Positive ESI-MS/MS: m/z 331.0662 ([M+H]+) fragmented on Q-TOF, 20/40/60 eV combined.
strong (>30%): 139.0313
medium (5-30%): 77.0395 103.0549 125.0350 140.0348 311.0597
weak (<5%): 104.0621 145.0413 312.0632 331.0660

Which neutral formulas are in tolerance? C8H16F5N2O2PS (-0.3 ppm), C14H13ClF2N2O3 (+2.0 ppm), C7H15F5N4OS2 (-5.5 ppm); 96 CHNOPSFCl formulas within 10 ppm
Determine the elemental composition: C14H13ClF2N2O3
Functional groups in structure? amide, benzene ring, aryl chloride
Translate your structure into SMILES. Cc1cccc(CC(=O)Nc2c(OC(F)F)noc2C)c1Cl
